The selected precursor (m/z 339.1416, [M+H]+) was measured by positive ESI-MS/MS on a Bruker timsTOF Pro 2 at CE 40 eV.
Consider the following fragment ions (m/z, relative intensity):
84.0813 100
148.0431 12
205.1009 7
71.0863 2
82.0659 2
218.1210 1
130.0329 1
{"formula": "C13H26N2O4S2", "groups": "sulfonamide; piperidine", "smiles": "CC(C)(C)CS(=O)(=O)N1CCCC(N2CCCS2(=O)=O)C1"}
